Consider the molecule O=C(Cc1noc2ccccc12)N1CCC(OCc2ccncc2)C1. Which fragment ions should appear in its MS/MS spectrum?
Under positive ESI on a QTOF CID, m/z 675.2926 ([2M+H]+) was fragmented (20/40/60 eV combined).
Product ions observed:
{"peakList": [[179.119,9,"C10H15N2O+"],[338.150,100,"C19H20N3O3+"]]}
CCS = 242.4
